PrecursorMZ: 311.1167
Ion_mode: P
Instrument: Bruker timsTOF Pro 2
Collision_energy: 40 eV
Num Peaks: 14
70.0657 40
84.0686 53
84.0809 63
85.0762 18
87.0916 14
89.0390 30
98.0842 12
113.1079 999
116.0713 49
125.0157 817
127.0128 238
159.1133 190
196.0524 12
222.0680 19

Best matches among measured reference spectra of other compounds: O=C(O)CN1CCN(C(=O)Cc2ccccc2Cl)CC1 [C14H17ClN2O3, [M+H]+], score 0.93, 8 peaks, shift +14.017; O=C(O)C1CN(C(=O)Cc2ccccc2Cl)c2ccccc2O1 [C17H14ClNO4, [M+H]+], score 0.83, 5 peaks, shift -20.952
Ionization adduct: [M+H]+
Possible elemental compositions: C12H20ClFN2O4 (-0.4 ppm), C14H24Cl2O3 (-2.7 ppm), C15H19ClN2O3 (+3.2 ppm), C13H21ClF2N2S (+3.9 ppm); 49 CHNOPSFCl formulas within 10 ppm
Top-ranked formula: C15H19ClN2O3
Motif-indicating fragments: 125.0157 = chlorobenzyl
Q: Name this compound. 2-{4-[2-(2-chlorophenyl)acetyl]piperazin-1-yl}propanoic acid
Molecular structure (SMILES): CC(C(=O)O)N1CCN(C(=O)Cc2ccccc2Cl)CC1
